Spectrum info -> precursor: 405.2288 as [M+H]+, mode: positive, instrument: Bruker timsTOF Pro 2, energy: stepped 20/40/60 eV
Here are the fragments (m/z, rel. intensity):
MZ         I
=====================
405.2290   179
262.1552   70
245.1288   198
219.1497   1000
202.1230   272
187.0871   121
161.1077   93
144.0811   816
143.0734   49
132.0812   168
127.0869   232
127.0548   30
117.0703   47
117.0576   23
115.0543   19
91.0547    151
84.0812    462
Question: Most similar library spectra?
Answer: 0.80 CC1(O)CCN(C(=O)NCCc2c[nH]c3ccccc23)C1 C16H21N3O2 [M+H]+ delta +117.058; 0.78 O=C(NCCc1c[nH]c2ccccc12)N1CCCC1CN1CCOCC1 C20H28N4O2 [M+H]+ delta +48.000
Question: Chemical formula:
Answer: C24H28N4O2
Question: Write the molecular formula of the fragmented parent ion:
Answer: C24H29N4O2+
Question: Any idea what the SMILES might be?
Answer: O=C(NCCc1cc2ccccc2[nH]1)NC1CCCN(C(=O)Cc2ccccc2)C1
Question: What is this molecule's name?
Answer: 3-[2-(1H-indol-2-yl)ethyl]-1-[1-(2-phenylacetyl)piperidin-3-yl]urea
